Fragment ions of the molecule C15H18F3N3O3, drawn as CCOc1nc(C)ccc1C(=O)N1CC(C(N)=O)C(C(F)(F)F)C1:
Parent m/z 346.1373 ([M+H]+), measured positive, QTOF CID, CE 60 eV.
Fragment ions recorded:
LARGE:
136.0399 / 108.0450 [C6H6NO+] / 80.0504
SMALL:
138.0541 [C7H8NO2+] / 92.0501
Ion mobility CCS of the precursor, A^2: 174.1
